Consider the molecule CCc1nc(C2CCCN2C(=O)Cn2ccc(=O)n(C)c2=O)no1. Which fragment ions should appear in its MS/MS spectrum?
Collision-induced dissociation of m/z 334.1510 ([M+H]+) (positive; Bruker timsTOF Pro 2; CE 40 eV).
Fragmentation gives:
LARGE (over 30%): 82.0295 139.0505 | MEDIUM (5 to 30%): 70.0660 167.0456
